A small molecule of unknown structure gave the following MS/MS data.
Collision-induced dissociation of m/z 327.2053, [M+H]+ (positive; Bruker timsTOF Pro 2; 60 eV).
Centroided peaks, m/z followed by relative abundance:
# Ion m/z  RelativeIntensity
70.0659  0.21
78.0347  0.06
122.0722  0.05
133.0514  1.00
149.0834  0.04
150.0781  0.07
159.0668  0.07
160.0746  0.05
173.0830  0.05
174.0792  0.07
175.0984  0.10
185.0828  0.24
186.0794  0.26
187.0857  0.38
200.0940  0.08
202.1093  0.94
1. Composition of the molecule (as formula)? C16H22N8
2. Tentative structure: CC(C)Cn1cnnc1C1CCCN1c1ncnc2c1cnn2C
